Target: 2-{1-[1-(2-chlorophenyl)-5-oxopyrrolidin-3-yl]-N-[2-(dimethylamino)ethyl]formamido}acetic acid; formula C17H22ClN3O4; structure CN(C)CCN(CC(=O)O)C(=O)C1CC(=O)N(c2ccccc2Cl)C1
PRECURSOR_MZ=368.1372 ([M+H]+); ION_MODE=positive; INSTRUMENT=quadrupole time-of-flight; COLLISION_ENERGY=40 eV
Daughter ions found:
productMz:130.051 | height:35 | assignment:C5H8NO3+
productMz:156.066 | height:1000 | assignment:C7H10NO3+
productMz:194.038 | height:57 | assignment:C10H9ClNO+
productMz:323.080 | height:63 | assignment:C15H16ClN2O4+
